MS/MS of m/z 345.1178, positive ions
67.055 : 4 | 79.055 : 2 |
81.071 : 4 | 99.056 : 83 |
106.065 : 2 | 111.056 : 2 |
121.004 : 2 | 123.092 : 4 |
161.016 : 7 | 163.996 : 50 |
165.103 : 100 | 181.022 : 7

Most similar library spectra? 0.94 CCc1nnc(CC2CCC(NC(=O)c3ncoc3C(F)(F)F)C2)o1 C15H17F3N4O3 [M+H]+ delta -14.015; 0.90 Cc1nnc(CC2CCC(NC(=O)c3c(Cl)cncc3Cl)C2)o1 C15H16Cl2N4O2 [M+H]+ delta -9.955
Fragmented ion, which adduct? [M+H]+
Possible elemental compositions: C14H15F3N4O3 (+2.6 ppm), C8H17F5N4O5 (-4.0 ppm), C17H12N8O (-8.4 ppm); 81 CHNOPSFCl formulas within 10 ppm
What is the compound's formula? C14H15F3N4O3
Functional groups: amide, trifluoromethyl
Output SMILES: Cc1nnc(CC2CCC(NC(=O)c3ncoc3C(F)(F)F)C2)o1
Which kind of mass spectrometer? Bruker timsTOF Pro 2
CE: 40 eV
Collision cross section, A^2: 169.2
